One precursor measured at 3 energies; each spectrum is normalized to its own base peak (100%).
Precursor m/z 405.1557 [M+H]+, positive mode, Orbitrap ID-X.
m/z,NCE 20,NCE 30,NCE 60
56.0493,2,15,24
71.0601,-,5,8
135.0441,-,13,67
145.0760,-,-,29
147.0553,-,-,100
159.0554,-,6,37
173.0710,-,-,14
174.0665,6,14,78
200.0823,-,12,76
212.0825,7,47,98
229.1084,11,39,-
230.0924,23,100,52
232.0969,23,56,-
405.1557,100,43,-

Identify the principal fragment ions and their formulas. 232.0969 C13H14NO3+; 229.1084 C12H13N4O+; 212.0825 C12H10N3O+; 200.0823 C11H10N3O+; 174.0665 C9H8N3O+; 135.0441 C8H7O2+; 56.0493 C3H6N+
Neutral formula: C22H20N4O4
Can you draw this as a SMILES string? O=C(CC1COc2ccccc2O1)N1CC(n2nc(-c3ccncc3)ccc2=O)C1
